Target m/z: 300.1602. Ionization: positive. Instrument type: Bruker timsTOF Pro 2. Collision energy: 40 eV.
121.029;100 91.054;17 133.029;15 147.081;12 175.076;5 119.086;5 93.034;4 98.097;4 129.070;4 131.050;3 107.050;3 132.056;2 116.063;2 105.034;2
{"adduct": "[M+H-NH3]+", "neutral_mass": "316.1787", "formula": "C18H24N2O3", "precursor_ion": "C18H22NO3+", "fragments": "133.029 C8H5O2+, 121.029 C7H5O2+, 91.054 C7H7+", "groups": "amide, benzene ring", "smiles": "CN(C(=O)c1ccccc1OCC1CC1)C1(C(N)=O)CCCC1"}
